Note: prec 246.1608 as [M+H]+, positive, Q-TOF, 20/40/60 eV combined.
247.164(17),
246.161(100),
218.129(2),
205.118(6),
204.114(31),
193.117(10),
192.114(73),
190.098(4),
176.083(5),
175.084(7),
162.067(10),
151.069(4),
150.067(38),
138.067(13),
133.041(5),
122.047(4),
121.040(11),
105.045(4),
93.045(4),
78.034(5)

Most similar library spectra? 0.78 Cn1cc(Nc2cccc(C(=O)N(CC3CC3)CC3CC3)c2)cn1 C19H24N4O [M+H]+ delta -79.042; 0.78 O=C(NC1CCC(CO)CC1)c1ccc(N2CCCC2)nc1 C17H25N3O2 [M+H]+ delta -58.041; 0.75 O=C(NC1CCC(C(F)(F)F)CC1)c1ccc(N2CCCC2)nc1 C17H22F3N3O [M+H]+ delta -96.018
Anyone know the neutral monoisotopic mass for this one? 245.1528
Molecular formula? C14H19N3O
Label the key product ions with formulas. 204.114 C11H14N3O+, 192.114 C10H14N3O+, 150.067 C7H8N3O+
What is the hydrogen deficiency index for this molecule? 7
Assigned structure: NC(=O)c1ccnc(N(CC2CC2)CC2CC2)c1
